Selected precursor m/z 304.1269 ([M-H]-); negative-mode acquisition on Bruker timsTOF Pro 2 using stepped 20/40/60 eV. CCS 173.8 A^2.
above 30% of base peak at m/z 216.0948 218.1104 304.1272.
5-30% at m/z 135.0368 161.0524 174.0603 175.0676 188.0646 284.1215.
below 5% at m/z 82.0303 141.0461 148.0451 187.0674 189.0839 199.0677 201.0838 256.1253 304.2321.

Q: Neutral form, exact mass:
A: 305.1340
Q: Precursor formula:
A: C16H16F2N3O-
Q: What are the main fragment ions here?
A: 284.1215 C16H15FN3O-; 218.1104 C12H13FN3-; 216.0948 C12H11FN3-; 174.0603 C10H7FN2-; 161.0524 C9H6FN2-
Q: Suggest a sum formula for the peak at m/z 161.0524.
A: C9H6FN2-
Q: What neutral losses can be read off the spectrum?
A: FH (hydrogen fluoride) to 284.1215
Q: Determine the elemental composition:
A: C16H17F2N3O
Q: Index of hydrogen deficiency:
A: 9
Q: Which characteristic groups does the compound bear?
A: amide, benzene ring, piperidine, imidazole, aryl fluoride
Q: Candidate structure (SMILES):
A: O=C(C1CC1F)N1CCC(c2nc3c(F)cccc3[nH]2)CC1
